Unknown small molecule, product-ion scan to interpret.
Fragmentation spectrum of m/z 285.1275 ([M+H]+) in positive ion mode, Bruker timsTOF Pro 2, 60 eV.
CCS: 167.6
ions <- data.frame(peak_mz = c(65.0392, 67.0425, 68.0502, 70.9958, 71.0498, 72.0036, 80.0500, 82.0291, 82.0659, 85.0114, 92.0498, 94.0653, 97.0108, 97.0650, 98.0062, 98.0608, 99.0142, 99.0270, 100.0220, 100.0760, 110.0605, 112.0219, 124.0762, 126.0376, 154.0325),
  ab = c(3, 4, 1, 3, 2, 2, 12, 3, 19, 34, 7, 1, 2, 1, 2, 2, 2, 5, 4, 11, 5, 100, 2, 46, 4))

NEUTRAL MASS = 284.1195
PRECURSOR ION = C13H21N2O3S+
FRAGMENTS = 126.0376 C6H8NS+, 112.0219 C5H6NS+, 100.0760 C5H10NO+, 82.0659 C5H8N+, 80.0500 C5H6N+
FORMULA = C13H20N2O3S
RDBE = 5
GROUPS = amide, alcohol, methoxy, pyrrolidine, thiazole
SMILES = COCC1CC(O)CN1C(=O)CCc1scnc1C
